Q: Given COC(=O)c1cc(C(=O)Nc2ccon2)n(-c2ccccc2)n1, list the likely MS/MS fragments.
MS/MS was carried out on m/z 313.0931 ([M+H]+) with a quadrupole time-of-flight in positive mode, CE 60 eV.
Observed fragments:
peakList = [(116.050,100.0),(142.053,82.7,"C9H6N2+"),(89.039,63.1),(111.020,58.1,"C4H3N2O2+"),(77.039,36.3,"C6H5+"),(115.042,18.9),(171.056,14.3,"C10H7N2O+"),(114.035,10.1)]
Collision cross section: 168.7
